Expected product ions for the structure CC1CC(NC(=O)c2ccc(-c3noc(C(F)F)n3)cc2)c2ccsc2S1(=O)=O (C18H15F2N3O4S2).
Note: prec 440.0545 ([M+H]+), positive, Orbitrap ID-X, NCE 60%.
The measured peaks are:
119.0601(50%); 135.0260(90%); 136.0339(100%); 137.0414(73%); 223.0316(59%)
